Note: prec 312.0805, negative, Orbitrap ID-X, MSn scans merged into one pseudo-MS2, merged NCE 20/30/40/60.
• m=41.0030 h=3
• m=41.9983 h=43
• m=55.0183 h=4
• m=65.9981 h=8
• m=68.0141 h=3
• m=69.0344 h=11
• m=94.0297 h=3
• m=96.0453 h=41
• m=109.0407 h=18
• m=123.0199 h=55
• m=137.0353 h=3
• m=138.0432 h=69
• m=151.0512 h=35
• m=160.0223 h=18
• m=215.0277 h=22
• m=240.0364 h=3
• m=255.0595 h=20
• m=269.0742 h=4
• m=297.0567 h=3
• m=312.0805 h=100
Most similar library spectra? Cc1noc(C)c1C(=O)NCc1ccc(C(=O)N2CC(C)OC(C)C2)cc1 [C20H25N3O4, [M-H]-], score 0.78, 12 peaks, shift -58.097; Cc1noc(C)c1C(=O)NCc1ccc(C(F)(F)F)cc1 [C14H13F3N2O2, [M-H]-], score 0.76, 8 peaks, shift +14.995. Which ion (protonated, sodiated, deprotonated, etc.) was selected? [M-H]-. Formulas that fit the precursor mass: C8H19N5O4S2 (-0.2 ppm), C16H15N3O2S (-2.3 ppm), C9H12FN9OS (+2.6 ppm), C8H14ClF2N7O2 (+3.9 ppm); 27 CHNOPSFCl formulas within 5 ppm. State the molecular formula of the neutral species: C16H15N3O2S. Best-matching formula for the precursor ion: C16H14N3O2S-. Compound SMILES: Cc1noc(C)c1C(=O)NCc1ccnc(-c2cccs2)c1.
